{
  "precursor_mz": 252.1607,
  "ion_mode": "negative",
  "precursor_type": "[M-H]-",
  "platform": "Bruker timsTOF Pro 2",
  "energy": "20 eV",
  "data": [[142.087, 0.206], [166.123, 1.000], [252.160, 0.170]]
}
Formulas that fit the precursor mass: C14H23NO3 (+0.7 ppm), C7H23N7OS (-2.0 ppm), C9H24ClN5O (+4.1 ppm), C7H20FN7O2 (+6.8 ppm), C12H20FN5 (-9.1 ppm); 8 CHNOPSFCl formulas within 10 ppm
Elemental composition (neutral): C14H23NO3
Major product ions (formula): 166.123 C10H16NO-; 142.087 C7H12NO2-
Double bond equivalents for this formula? 4
Substructure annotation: carboxylic acid; amide
Proposed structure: CC(CN(C(=O)C1CCCCC1)C1CC1)C(=O)O
Title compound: 3-(1-cyclohexyl-N-cyclopropylformamido)-2-methylpropanoic acid
